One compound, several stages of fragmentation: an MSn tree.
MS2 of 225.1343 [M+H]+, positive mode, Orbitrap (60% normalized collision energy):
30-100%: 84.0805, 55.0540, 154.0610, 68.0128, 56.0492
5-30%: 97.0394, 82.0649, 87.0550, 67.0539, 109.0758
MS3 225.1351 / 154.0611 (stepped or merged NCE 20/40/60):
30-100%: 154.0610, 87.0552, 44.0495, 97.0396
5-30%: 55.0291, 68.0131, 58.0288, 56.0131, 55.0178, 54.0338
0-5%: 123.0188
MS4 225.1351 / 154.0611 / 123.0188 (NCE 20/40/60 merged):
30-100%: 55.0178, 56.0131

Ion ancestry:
C10H17N4O2+, minus C4H9N gives C6H8N3O2+, minus CH5N gives C5H3N2O2+
Provide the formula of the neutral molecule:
C10H16N4O2
Structural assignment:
Cn1c(=O)cc(N2CCC(N)CC2)[nH]c1=O
